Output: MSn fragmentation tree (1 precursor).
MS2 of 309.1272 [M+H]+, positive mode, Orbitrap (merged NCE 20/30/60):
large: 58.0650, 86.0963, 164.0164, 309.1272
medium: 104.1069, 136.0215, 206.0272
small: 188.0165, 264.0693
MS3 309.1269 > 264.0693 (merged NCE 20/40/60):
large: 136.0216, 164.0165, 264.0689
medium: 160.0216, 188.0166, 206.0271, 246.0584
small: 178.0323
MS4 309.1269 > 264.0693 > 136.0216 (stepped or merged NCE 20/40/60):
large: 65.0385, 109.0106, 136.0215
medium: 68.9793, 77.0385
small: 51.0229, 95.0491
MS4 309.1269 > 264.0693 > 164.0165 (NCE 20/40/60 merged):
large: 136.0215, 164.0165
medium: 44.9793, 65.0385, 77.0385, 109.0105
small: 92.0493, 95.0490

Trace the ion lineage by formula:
C15H21N2O3S+ -(C2H7N)-> C13H14NO3S+ -(C6H8O3)-> C7H6NS+
C15H21N2O3S+ -(C2H7N)-> C13H14NO3S+ -(C5H8O2)-> C8H6NOS+
Anyone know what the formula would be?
C15H20N2O3S
Propose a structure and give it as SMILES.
CN(C)CCCOC(=O)CC1Sc2ccccc2NC1=O
